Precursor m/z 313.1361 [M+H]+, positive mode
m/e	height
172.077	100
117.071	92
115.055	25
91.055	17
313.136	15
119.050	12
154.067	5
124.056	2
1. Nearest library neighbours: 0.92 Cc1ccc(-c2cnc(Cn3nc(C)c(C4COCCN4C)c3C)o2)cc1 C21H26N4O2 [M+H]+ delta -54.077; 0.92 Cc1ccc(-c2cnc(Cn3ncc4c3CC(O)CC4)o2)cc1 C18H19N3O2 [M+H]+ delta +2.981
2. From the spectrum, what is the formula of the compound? C18H17FN2O2
3. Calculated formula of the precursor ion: C18H18FN2O2+
4. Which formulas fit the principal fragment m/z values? 154.067 C8H9FNO+
5. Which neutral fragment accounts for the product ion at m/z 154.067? C10H9NO
6. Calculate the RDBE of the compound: 11
7. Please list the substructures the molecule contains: methoxy; aniline nitrogen; benzene ring; aryl fluoride
8. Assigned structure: COc1cc(F)cc(NCc2ncc(-c3ccc(C)cc3)o2)c1
9. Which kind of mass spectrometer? Bruker timsTOF Pro 2
10. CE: stepped 20/40/60 eV
11. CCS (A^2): 177.9
